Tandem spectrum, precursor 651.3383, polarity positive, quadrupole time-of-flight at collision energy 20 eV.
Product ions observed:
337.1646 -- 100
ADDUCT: [2M+Na]+
FORMULA: C17H22N4O2
